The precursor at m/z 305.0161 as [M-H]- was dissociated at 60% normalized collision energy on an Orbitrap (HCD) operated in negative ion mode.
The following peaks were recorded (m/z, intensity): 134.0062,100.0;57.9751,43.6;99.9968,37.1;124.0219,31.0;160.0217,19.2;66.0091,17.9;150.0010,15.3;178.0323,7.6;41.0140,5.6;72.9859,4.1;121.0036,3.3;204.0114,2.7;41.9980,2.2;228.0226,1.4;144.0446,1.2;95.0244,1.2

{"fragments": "178.0323 C9H8NOS-; 160.0217 C9H6NS-; 150.0010 C7H4NOS-; 134.0062 C7H4NS-; 124.0219 C6H6NS-; 99.9968 C2H2N3S-; 57.9751 CNS-", "diagnostic_ions": "41.9980 = cyanate", "formula": "C12H10N4O2S2", "rdbe": "10", "smiles": "O=C(CC1Sc2ccccc2NC1=O)Nc1nncs1"}
